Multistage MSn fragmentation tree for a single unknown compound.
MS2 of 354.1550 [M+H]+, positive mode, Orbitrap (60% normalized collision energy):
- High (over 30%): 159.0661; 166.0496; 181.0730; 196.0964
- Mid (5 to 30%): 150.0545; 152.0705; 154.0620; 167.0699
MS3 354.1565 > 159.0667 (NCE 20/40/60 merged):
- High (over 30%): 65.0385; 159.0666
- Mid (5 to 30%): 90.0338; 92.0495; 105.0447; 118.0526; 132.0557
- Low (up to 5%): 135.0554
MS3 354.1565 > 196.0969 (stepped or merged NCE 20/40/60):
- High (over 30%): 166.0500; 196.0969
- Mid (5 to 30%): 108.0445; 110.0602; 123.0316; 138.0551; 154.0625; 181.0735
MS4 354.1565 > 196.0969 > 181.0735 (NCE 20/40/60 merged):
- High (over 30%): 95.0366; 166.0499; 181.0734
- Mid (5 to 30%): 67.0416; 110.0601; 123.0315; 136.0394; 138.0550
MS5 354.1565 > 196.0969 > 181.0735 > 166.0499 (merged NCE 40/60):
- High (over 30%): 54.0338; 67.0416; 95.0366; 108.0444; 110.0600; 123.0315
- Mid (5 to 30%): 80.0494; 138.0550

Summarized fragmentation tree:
C18H20N5O3+ -(C10H13NO3)-> C8H7N4+
So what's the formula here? C18H19N5O3. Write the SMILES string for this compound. c1(OC)cc(C2N=C(N)Nc3nc4ccccc4n32)c(OC)cc1OC. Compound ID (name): 4-(2,4,5-trimethoxyphenyl)-1,4-dihydro[1,3,5]triazino[1,2-a]benzimidazol-2-amine.
